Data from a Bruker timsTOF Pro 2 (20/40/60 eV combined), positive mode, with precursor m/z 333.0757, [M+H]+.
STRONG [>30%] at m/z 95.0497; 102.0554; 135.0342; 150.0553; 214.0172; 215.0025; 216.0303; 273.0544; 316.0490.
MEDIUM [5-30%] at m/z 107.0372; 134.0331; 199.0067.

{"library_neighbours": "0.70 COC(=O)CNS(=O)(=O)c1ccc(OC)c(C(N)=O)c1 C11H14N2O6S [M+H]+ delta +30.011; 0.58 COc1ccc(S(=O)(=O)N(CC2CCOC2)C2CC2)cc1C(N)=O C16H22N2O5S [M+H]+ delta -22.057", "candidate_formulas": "C12H16N2O7S (+1.8 ppm), C11H18ClFO8 (+3.0 ppm), C16H8N6O3 (+7.9 ppm); 99 CHNOPSFCl formulas within 10 ppm", "formula": "C12H16N2O7S", "smiles": "COC(=O)C(CO)NS(=O)(=O)c1ccc(OC)c(C(N)=O)c1"}
